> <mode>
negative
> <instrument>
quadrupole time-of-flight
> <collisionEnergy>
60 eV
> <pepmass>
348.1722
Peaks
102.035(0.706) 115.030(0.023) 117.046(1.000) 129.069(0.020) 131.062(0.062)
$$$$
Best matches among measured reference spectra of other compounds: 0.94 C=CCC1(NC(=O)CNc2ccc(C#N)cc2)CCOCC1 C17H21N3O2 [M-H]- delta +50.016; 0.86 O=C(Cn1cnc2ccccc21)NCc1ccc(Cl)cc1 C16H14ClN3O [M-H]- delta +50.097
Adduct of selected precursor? [M-H]-
Possible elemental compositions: C21H23N3O2 (+1.3 ppm), C11H21F2N9O2 (+2.4 ppm), C18H27N3O2S (-8.4 ppm), C17H19N9 (+9.0 ppm); 39 CHNOPSFCl formulas within 10 ppm
Deduce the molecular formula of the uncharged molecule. C21H23N3O2
Major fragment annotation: 131.062 C8H7N2-; 117.046 C7H5N2-; 102.035 C7H4N-
Resolved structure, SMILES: N#Cc1ccc(NCC(=O)NCC2(c3ccccc3)CCOCC2)cc1
